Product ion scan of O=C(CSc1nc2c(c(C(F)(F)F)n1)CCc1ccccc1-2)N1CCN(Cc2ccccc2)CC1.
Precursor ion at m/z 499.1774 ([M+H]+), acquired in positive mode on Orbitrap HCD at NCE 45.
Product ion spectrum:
Mz:85.0757; i:4; label:C4H9N2+ / Mz:91.0538; i:37; label:C7H7+ / Mz:177.1383; i:26; label:C11H17N2+ / Mz:295.0509; i:100; label:C14H10F3N2S+ / Mz:323.0461; i:3; label:C15H10F3N2OS+
